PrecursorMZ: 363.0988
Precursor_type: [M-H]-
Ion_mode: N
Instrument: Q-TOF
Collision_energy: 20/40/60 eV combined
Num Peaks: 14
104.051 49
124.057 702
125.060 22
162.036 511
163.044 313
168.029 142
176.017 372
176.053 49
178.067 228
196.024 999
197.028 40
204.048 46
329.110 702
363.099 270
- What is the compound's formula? C18H18F2N2O2S
- Any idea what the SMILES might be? C(SCC(=O)Nc1ccc(C)c(F)c1)C(=O)Nc1ccc(C)c(F)c1
- Which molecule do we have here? N-(3-fluoro-4-methylphenyl)-2-({[(3-fluoro-4-methylphenyl)carbamoyl]methyl}sulfanyl)acetamide
